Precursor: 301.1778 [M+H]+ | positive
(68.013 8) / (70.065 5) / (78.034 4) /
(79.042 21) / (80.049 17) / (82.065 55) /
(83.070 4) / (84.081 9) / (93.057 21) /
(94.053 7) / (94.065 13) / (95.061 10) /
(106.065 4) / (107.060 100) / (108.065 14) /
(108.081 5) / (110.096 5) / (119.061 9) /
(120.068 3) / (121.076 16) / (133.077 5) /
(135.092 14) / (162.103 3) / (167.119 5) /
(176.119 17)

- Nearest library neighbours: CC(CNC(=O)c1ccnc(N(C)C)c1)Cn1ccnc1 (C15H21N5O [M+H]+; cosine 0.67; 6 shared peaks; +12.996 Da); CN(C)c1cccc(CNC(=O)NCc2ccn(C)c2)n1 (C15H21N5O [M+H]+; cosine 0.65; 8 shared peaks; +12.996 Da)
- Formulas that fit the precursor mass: C15H20N6O (+2.2 ppm), C14H24F4O2 (-2.4 ppm), C15H28N2S2 (+3.8 ppm); 22 CHNOPSFCl formulas within 10 ppm
- Candidate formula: C15H20N6O
- Give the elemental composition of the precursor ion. C15H21N6O+
- Precursor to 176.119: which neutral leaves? C5H7N3O
- Functional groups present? amide; pyridine; piperazine
- Give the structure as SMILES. CCn1cc(C(=O)N2CCN(c3ccncc3)CC2C)nn1
- Instrument: Bruker timsTOF Pro 2
- Collision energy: 60 eV
- CCS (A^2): 176.8
